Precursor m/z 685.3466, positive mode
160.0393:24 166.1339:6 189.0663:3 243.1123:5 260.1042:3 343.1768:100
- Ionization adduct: [2M+H]+
- Based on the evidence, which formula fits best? C18H22N4O3
- Which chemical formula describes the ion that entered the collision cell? C36H45N8O6+
- Assign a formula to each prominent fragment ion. 343.1768 C18H23N4O3+, 166.1339 C9H16N3+, 160.0393 C9H6NO2+
- Count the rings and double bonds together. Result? 10
- Which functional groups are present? amide, urea, benzene ring, piperidine
- Predicted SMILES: Cc1nc2c(C(=O)N3CCC(N4CCCNC4=O)CC3)cccc2o1
- MS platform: Bruker timsTOF Pro 2
- Energy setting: 20/40/60 eV combined
- Collision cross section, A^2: 249.8
